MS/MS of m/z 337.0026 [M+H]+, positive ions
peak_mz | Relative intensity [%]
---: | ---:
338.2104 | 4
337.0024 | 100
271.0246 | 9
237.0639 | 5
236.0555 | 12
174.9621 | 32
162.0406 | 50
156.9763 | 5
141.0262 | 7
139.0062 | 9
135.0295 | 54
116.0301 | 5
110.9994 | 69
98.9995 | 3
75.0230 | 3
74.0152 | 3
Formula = C12H8ClF3N2O2S
Smiles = O=S(=O)(Nc1cc(C(F)(F)F)ccn1)c1ccccc1Cl
Name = 2-chloro-N-[4-(trifluoromethyl)pyridin-2-yl]benzene-1-sulfonamide
Instrument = Bruker timsTOF Pro 2
Collision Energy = 20/40/60 eV combined
Ccs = 163.4
